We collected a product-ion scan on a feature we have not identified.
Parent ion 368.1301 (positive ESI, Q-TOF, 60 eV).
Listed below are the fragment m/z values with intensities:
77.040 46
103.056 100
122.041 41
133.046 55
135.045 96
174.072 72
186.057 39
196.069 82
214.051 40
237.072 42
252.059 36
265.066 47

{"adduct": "[M+H]+", "formula": "C21H18FNO4", "smiles": "C(CN1C(=O)c2oc3ccc(C)cc3c(=O)c2C1c1ccc(F)cc1)OC"}
